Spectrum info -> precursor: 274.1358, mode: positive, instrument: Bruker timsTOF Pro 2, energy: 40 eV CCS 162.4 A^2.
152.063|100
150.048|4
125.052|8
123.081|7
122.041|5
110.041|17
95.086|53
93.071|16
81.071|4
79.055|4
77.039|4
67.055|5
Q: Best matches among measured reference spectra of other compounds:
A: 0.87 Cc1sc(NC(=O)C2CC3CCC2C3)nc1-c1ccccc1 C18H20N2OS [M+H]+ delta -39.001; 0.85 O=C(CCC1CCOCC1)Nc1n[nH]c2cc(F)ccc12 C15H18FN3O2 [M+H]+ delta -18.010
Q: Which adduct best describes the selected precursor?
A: [M+H]+
Q: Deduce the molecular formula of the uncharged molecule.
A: C15H16FN3O
Q: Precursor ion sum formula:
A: C15H17FN3O+
Q: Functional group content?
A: amide; benzene ring; pyrazole; aryl fluoride
Q: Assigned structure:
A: c1(F)ccc2c(NC(=O)C(C3CC3)C3CC3)n[nH]c2c1
